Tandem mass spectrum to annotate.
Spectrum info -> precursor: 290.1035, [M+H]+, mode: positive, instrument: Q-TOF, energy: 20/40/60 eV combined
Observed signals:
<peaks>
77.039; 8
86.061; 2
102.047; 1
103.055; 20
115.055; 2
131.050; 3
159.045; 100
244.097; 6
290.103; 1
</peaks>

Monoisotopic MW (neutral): 289.0950
Calculated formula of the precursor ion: C15H16NO5+
Which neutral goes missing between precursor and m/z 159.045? C5H9NO3
Formula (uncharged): C15H15NO5
Hydrogen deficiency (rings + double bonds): 9
Report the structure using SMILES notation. Cc1c(C(=O)N2CCOCC2C(=O)O)oc2ccccc12
